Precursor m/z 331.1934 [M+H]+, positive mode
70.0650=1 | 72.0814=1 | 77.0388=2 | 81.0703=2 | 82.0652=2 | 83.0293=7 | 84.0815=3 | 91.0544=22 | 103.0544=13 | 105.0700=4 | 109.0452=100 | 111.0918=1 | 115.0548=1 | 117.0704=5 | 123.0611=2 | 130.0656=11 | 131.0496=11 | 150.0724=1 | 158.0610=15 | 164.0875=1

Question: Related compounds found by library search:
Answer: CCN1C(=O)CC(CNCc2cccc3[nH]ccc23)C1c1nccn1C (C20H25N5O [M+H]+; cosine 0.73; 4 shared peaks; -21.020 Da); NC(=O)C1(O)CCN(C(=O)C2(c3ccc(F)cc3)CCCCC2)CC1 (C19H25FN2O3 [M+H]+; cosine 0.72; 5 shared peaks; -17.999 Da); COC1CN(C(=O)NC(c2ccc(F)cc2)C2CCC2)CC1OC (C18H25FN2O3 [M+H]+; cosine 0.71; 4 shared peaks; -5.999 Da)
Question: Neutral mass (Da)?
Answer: 330.1856
Question: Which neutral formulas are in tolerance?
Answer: C18H23FN4O (+1.6 ppm), C15H24F2N4O2 (-1.8 ppm), C15H27FN4OS (-8.6 ppm); 30 CHNOPSFCl formulas within 10 ppm
Question: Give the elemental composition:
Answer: C18H23FN4O
Question: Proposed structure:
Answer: Fc1ccc(CN2CCCN(Cc3nc(C4CC4)no3)CC2)cc1
Question: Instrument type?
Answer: Bruker timsTOF Pro 2
Question: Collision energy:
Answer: 60 eV
Question: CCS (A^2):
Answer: 176.3
